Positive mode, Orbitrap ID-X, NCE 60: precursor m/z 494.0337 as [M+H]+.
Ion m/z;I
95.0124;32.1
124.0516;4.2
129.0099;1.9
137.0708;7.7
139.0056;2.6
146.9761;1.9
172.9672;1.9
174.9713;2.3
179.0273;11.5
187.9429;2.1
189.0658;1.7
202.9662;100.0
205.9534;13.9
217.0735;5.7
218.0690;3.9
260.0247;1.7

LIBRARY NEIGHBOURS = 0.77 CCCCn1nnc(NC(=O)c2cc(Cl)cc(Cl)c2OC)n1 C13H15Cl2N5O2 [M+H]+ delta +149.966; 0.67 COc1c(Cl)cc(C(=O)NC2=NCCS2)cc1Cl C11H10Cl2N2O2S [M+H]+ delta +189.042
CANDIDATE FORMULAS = C13H13Cl2N9O8 (0.0 ppm), C21H17Cl2N3O5S (-0.4 ppm), C20H15Cl2FN5O3P (-1.9 ppm), C27H12Cl2F3NO (+3.3 ppm); 248 CHNOPSFCl formulas within 5 ppm
FORMULA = C21H17Cl2N3O5S
GROUPS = amide, methoxy, aniline nitrogen, benzene ring, furan, aryl chloride
SMILES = COc1ccc(NC(=O)c2ccco2)cc1NC(=S)NC(=O)c1cc(Cl)cc(Cl)c1OC
